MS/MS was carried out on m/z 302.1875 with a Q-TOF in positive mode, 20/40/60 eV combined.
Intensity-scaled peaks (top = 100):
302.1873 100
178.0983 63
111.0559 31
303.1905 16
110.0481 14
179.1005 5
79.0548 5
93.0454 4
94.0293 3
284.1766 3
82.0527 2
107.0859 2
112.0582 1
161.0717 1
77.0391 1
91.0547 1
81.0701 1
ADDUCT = [M+H]+
FORMULA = C17H23N3O2
SMILES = N#CCCCOc1cccnc1NC(=O)CCC1CCCC1
